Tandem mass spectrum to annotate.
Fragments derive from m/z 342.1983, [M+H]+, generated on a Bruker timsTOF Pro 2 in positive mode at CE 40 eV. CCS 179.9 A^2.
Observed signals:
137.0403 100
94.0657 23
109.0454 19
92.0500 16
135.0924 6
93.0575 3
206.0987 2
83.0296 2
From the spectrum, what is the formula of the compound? C20H24FN3O. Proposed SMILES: C1CN(C(=O)c2ccc(F)c(C)c2)CC1CN(C)Cc1cccnc1. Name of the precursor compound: {[1-(4-fluoro-3-methylbenzoyl)pyrrolidin-3-yl]methyl}(methyl)[(pyridin-3-yl)methyl]amine.
